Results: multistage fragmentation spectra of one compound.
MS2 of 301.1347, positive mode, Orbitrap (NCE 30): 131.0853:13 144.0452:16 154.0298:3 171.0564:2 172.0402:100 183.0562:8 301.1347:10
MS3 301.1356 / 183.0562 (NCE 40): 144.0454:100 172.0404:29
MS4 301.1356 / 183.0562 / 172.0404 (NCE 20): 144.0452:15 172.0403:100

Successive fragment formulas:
C17H18FN2O2+, minus C9H10 gives C8H8FN2O2+
adduct: [M+H]+
formula: C17H17FN2O2
smiles: COc1cnc(C(=O)N2CCC(c3ccccc3)C2)c(F)c1
